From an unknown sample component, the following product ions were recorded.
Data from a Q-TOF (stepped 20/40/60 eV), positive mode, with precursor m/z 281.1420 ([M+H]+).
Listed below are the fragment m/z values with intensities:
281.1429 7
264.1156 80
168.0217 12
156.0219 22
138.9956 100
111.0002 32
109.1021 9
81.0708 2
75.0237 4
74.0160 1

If [M+H]+ is correct, the neutral compound is 281.1420 - 1.0073 = 280.1347 Da.
Mass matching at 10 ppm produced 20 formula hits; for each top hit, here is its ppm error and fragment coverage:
C10H18F2N4O3 +0.1 ppm, 94%
C15H21ClN2O +1.7 ppm, 100%
C14H21N2O2P +2.4 ppm, 100%
Peak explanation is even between C15H21ClN2O and C14H21N2O2P. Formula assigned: C15H21ClN2O (+1.7 ppm, RDBE 6).
My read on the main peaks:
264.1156 C15H19ClNO+, loss of ammonia (H3N)
168.0217 C8H7ClNO+, loss of C7H15N
156.0219 C7H7ClNO+, loss of C8H15N
138.9956 C7H4ClO+, loss of C8H18N2
111.0002 C6H4Cl+, loss of C9H18N2O
109.1021 C8H13+, loss of C7H9ClN2O
75.0237 C6H3+, loss of C9H19ClN2O
Annotation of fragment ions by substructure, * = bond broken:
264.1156 *C1(CNC(=O)c2ccccc2Cl)CCCCCC1
168.0217 *CNC(=O)c1ccccc1Cl
156.0219 *NC(=O)c1ccccc1Cl
138.9956 *C(=O)c1ccccc1Cl
Our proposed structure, NC1(CNC(=O)c2ccccc2Cl)CCCCCC1, matches the formula C15H21ClN2O.
